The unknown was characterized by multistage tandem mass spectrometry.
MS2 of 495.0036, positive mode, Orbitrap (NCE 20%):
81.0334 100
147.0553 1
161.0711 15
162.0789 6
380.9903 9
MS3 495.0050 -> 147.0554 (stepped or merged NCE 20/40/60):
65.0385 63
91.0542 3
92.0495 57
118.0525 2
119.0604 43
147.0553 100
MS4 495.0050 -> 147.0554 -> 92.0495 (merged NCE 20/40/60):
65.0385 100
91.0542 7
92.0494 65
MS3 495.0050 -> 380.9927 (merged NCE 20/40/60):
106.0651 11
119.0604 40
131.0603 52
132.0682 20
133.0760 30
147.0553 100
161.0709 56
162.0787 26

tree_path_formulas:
C20H20BrN2O4S2+ -(C12H13BrO3S2)-> C8H7N2O+ -(C2HNO)-> C6H6N+
1. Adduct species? [M+H]+
2. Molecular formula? C20H19BrN2O4S2
3. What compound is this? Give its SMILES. COc1ccc(C=NNS(=O)(=O)c2ccc(Br)cc2)cc1CSCc1ccco1
